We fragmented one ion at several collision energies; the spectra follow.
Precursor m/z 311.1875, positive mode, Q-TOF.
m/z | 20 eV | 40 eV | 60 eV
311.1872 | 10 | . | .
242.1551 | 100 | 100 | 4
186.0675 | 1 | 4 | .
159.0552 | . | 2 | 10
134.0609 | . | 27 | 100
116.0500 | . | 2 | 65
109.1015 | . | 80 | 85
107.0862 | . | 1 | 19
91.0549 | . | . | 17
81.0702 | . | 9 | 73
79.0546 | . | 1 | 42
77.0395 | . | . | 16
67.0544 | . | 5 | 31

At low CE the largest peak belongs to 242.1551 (C16H20NO+); by high CE, 134.0609 (C8H8NO+) is largest.
adduct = [M+H]+
formula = C18H22N4O
smiles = O=C(NCC12CCC(CC1)C2)c1ccccc1Cn1cncn1
